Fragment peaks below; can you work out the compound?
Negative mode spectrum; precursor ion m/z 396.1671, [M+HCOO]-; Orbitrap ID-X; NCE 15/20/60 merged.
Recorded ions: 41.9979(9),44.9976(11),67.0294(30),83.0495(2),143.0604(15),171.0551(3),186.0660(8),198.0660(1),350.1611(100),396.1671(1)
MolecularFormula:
C19H21N5O2
Putative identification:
rac-N-[(1R,2R)-2-hydroxy-4-[(1H-pyrazol-1-yl)methyl]cyclopentyl]-3-(1H-pyrazol-3-yl)benzamide
Which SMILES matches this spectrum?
O=C(NC1CC(Cn2cccn2)CC1O)c1cccc(-c2ccn[nH]2)c1
